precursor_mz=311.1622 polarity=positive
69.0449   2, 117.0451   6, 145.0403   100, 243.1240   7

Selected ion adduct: [M+H]+
Candidate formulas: C16H18N6O (+2.3 ppm), C14H23N4O2P (-3.0 ppm), C15H23ClN4O (-3.6 ppm), C21H20F2 (+5.2 ppm), C13H28ClN2O2P (-8.9 ppm); 33 CHNOPSFCl formulas within 10 ppm
Composition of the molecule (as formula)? C16H18N6O
Loss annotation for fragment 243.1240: C3H4N2
Top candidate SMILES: CN1CCN(C(=O)c2ccc3[nH]ncc3c2)CC1c1ncc[nH]1
Proper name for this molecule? 5-[3-(1H-imidazol-2-yl)-4-methylpiperazine-1-carbonyl]-1H-indazole
Instrument: Bruker timsTOF Pro 2
Which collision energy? 40 eV
CCS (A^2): 174.2
